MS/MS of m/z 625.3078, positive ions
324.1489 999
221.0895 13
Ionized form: [2M+Na]+. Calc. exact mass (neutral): 301.1590. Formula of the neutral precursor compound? C17H20FN3O. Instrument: Bruker timsTOF Pro 2. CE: 20 eV. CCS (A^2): 236.0.
